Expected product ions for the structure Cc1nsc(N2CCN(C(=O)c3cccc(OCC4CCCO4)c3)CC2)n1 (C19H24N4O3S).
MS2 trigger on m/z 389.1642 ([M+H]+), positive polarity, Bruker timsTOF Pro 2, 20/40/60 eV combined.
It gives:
+++, > 30 %: [389.1646 205.0865 121.0288]
++, 5–30 %: [93.0339]
+, ≤ 5 %: [274.1442 190.0866]
CCS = 181.0
